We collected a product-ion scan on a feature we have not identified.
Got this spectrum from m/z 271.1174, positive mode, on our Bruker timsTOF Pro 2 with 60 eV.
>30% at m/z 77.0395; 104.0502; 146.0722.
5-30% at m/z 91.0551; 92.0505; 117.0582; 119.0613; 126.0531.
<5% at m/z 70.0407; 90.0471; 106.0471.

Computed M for [M+H]+: 271.1174 - 1.0073 = 270.1101
24 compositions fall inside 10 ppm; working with C12H13F3N4 (+3.3 ppm; RDBE 7).
Subformula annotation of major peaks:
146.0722 C8H8N3+, loss of C4H6F3N
126.0531 C4H7F3N+, loss of C8H7N3
77.0395 C6H5+, loss of C6H9F3N4; phenyl
Bond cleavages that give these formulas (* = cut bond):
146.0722 *c1nncn1-c1ccccc1
126.0531 *CNCCC(F)(F)F
77.0395 *c1ccccc1
Identity: [(4-phenyl-4H-1,2,4-triazol-3-yl)methyl](3,3,3-trifluoropropyl)amine, C12H13F3N4, structure FC(F)(F)CCNCc1nncn1-c1ccccc1.
